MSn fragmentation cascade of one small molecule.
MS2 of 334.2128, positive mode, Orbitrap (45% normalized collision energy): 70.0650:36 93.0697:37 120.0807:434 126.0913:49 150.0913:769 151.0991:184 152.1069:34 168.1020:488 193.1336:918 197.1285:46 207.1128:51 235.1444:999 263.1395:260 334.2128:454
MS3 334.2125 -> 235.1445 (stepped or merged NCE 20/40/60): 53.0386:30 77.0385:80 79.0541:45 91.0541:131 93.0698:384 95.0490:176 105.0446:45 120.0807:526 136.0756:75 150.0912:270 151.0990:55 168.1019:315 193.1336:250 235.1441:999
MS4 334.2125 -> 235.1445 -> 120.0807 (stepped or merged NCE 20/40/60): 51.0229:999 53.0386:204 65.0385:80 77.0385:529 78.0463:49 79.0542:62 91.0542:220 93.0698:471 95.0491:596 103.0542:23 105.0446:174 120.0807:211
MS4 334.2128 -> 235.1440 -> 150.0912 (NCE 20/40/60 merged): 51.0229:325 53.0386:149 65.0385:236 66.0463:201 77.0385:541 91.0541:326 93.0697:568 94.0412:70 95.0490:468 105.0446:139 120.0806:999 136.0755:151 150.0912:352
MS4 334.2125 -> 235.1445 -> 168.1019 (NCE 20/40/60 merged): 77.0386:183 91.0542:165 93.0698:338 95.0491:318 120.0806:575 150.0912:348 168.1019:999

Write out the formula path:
C18H28N3O3+ -(C5H9NO)-> C13H19N2O2+ -(C5H9NO2)-> C8H10N+
C18H28N3O3+ -(C5H9NO)-> C13H19N2O2+ -(C4H7NO)-> C9H12NO+
C18H28N3O3+ -(C5H9NO)-> C13H19N2O2+ -(C4H5N)-> C9H14NO2+
Adduct: [M+H]+
Formula: C18H27N3O3
Name: 4-[(4-methoxy-3,5-dimethylpyridin-2-yl)methyl]-2-(pyrrolidine-1-carbonyl)morpholine
Smiles: COc1c(C)cnc(CN2CCOC(C(=O)N3CCCC3)C2)c1C
